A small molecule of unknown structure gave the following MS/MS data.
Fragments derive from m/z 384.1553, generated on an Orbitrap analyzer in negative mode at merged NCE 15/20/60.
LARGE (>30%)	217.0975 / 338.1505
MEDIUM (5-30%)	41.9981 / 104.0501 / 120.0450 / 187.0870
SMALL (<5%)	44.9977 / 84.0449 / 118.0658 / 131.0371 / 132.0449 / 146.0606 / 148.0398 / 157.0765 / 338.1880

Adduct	[M+HCOO]-
Formula	C19H21N3O3
Smiles	O1CCC(NC(=O)C(Cc2cccnc2)NC(=O)c2ccccc2)C1
